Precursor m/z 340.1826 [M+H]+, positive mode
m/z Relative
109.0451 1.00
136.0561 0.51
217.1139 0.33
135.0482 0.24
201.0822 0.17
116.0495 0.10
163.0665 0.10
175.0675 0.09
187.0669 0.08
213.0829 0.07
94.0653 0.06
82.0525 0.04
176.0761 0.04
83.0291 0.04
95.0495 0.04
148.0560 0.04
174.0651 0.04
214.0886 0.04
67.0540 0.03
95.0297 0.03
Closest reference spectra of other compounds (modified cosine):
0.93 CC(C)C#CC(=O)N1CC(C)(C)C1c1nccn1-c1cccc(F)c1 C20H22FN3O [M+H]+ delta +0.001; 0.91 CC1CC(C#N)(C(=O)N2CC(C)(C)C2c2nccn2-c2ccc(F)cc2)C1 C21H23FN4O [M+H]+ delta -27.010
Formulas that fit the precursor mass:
C12H24ClF2N7 (+1.0 ppm), C20H22FN3O (+1.9 ppm), C18H27FNO2P (-3.0 ppm); 31 CHNOPSFCl formulas within 10 ppm
What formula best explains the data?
C20H22FN3O
What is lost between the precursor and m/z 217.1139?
C7H9NO
Structure, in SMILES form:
CC(C)C#CC(=O)N1CC(C)(C)C1c1nccn1-c1ccc(F)cc1
MS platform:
Bruker timsTOF Pro 2
CE:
60 eV
Collision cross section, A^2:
185.4
